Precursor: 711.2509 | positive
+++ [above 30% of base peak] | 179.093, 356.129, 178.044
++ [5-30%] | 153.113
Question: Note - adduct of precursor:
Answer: [2M+H]+
Question: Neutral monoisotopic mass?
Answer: 355.1215
Question: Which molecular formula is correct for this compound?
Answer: C16H17N7OS
Question: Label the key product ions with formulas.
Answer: 356.129 C16H18N7OS+; 179.093 C8H11N4O+; 178.044 C8H8N3S+
Question: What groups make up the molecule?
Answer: urea; pyridine; thiazole
Question: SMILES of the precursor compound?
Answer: Cn1c(CNC(=O)Nc2nc(-c3cccnc3)cs2)nnc1C1CC1
Question: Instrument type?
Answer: Bruker timsTOF Pro 2
Question: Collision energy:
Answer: 40 eV
Question: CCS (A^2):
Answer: 242.5
